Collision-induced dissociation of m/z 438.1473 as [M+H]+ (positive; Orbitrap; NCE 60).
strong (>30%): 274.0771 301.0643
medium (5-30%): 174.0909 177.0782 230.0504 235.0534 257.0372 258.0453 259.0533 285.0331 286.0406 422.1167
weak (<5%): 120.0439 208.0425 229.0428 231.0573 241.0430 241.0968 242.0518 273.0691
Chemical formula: C23H23N3O4S
Structure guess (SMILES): CCOc1ccccc1NC(=O)Cc1csc2nc(-c3ccc(OC)c(OC)c3)cn12
Substance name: 2-[6-(3,4-DIMETHOXYPHENYL)IMIDAZO[2,1-B][1,3]THIAZOL-3-YL]-N-(2-ETHOXYPHENYL)ACETAMIDE
